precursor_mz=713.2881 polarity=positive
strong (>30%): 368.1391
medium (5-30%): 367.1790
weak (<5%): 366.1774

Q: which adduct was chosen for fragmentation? [2M+Na]+. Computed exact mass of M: 345.1489. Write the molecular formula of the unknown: C18H20FN3O3. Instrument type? Bruker timsTOF Pro 2. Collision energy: 40 eV. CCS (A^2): 272.6.
